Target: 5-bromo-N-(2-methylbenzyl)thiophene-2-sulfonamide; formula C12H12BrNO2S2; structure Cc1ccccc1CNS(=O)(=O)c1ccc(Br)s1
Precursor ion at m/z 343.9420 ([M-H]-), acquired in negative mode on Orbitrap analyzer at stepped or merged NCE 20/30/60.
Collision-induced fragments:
80.9797: 100 C4HS- / 264.0153: 79 C12H10NO2S2- / 343.9426: 78 C12H11BrNO2S2- / 78.9181: 42 Br- / 159.9523: 25 C4H2NO2S2- / 239.8784: 23 C4H3BrNO2S2- / 64.9699: 12 HO2S-
